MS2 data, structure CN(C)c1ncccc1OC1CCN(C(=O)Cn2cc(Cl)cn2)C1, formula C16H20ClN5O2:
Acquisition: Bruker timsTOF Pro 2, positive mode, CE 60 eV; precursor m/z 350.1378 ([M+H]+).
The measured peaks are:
95.0374	15
96.0455	41
109.0532	7
115.0067	41
123.0560	14
124.0640	100
137.0717	12
139.0876	51
